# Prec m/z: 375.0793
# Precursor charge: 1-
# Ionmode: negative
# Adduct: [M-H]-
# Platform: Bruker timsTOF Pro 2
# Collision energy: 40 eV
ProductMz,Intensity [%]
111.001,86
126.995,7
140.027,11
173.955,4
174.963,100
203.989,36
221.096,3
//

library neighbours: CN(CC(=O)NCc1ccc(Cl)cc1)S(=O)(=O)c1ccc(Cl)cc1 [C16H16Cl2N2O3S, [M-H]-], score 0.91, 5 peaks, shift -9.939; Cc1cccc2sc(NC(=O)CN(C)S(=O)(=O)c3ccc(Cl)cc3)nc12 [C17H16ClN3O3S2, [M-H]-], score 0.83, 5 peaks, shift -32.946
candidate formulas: C15H21ClN2O5S (+1.6 ppm), C12H19ClF6O4 (-2.7 ppm), C15H14FN6O3P (+4.4 ppm); 163 CHNOPSFCl formulas within 10 ppm
formula: C15H21ClN2O5S
smiles: COC1CC(CN(C)S(=O)(=O)c2ccc(C(=O)O)cc2Cl)N(C)C1
